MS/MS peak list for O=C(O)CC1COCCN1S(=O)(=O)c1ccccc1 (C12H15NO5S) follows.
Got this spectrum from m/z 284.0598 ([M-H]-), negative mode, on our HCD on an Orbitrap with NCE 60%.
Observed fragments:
(141.0010,100) C6H5O2S-
(57.0341,94) C3H5O-
(63.9620,36) O2S-
(64.9698,21) HO2S-
(92.0501,14)
(156.0120,14) C6H6NO2S-
(93.0341,8) C6H5O-
(105.9964,4) C2H4NO2S-
